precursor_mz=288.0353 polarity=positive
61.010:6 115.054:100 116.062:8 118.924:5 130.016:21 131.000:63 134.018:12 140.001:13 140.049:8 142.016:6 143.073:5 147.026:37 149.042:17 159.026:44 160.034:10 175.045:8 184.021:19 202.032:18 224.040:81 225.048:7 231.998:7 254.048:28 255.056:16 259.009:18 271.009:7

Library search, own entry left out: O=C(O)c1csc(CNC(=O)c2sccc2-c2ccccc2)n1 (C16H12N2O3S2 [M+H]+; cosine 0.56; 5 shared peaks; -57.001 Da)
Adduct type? [M+H-H2O]+
Provide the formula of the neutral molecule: C14H12ClN3OS
Which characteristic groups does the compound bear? alcohol; benzene ring; thiophene; pyrimidine; aryl chloride
Candidate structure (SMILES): OC(CNc1ncc(Cl)cn1)c1csc2ccccc12
Instrument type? Orbitrap ID-X
CE: 60% (normalized)
